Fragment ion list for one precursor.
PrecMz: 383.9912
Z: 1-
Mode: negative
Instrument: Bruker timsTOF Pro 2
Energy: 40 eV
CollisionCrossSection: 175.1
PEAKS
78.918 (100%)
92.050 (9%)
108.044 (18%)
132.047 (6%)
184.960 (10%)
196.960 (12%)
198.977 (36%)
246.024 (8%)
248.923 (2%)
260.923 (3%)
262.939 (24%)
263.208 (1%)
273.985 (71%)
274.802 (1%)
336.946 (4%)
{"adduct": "[M-H]-", "formula": "C15H16BrNO4S", "smiles": "COc1ccccc1NS(=O)(=O)c1cc(Br)c(C)cc1OC"}
